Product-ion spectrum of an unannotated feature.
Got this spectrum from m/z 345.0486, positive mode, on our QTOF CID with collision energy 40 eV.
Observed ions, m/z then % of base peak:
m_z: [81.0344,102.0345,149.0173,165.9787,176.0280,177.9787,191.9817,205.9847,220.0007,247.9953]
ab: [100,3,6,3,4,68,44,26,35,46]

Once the [M+H]+ adduct is accounted for, M = 345.0486 - 1.0073 = 344.0413 Da.
Mass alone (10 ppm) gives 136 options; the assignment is C15H12N4O2S2, error +3.4 ppm, RDBE 12.
Fragment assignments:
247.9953 C10H6N3OS2+, loss of C5H7NO
220.0007 C9H6N3S2+, loss of C6H7NO2
205.9847 C8H4N3S2+, loss of C7H9NO2
176.0280 C8H6N3S+, loss of C7H7NO2S
81.0344 C5H5O+, loss of C10H8N4OS2
Which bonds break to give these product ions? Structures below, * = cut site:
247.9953 *C(=O)CSc1nnc2sc3ccccc3n12
220.0007 *CSc1nnc2sc3ccccc3n12
205.9847 *Sc1nnc2sc3ccccc3n12
176.0280 *c1nnc2sc3ccccc3n12
Taken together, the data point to O=C(CSc1nnc2sc3ccccc3n12)NCc1ccco1 (C15H12N4O2S2).
